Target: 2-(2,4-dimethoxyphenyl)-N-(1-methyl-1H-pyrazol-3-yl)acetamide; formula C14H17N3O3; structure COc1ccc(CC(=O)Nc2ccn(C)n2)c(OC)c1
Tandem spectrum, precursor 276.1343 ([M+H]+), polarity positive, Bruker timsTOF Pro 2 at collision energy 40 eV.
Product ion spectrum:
Low [≤ 5 %]: 81.0450 [C4H5N2+]; 106.0420 [C5H4N3+] | Mid [5–30 %]: 77.0388 [C6H5+]; 91.0548 [C7H7+] | High [> 30 %]: 98.0720 [C4H8N3+]; 121.0657 [C8H9O+]; 151.0763 [C9H11O2+]
Ion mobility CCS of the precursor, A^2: 164.3
